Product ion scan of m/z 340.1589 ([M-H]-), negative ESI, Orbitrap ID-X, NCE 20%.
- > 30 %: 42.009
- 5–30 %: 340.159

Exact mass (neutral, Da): 341.1652
Possible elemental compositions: C18H20FN5O (+2.9 ppm), C10H21F6N5O (+3.4 ppm), C14H25F2NO6 (+3.5 ppm), C18H23N5S (-3.6 ppm); 19 CHNOPSFCl formulas within 5 ppm
Best-fit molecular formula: C18H20FN5O
Anyone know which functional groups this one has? benzene ring, aryl fluoride
Structural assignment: CCCn1nnnc1NCc1ccccc1OCc1ccc(F)cc1
State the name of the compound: N-{2-[(4-fluorobenzyl)oxy]benzyl}-1-propyl-1H-tetrazol-5-amine
